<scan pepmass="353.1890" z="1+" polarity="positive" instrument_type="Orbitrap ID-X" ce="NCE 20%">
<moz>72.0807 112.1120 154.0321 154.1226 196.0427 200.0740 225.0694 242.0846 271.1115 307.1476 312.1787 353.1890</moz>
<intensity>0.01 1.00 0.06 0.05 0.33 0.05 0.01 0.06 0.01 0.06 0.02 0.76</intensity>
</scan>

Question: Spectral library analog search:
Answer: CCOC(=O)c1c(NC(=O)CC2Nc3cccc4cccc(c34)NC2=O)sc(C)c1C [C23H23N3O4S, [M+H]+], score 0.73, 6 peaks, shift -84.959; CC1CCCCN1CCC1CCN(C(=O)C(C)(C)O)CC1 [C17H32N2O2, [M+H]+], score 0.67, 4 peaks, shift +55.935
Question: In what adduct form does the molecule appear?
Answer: [M+H]+
Question: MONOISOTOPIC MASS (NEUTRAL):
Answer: 352.1821
Question: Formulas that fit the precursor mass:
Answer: C18H28N2O3S (-1.0 ppm), C8H24ClF3N10 (-2.5 ppm), C26H24O (-2.8 ppm); 23 CHNOPSFCl formulas within 5 ppm
Question: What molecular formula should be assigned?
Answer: C18H28N2O3S
Question: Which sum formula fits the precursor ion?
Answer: C18H29N2O3S+
Question: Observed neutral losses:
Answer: C2H6O (ethanol) to 307.1476
Question: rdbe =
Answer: 6
Question: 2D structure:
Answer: CCOC(=O)c1cc(CC)sc1NC(=O)CCNC1CCCCC1
